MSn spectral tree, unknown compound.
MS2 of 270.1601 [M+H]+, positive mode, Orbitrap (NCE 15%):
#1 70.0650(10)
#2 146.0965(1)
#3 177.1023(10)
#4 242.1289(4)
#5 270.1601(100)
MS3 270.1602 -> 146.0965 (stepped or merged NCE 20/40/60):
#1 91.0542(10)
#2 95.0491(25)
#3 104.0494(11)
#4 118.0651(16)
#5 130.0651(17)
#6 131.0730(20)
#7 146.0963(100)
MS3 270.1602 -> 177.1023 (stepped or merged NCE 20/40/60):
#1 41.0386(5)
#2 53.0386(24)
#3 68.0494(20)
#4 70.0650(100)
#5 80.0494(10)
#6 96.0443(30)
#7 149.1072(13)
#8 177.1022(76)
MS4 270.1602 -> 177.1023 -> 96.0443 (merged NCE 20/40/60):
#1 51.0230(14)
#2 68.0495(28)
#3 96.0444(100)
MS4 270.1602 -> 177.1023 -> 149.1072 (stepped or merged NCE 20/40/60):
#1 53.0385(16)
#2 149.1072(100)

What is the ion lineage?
C16H20N3O+ -(C6H8N2O)-> C10H12N+
C16H20N3O+ -(C6H7N)-> C10H13N2O+ -(C5H7N)-> C5H6NO+
C16H20N3O+ -(C6H7N)-> C10H13N2O+ -(CO)-> C9H13N2+
{"formula": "C16H19N3O", "smiles": "N#CC1(CC(=O)N2CCC(Nc3ccccc3)C2)CC1"}
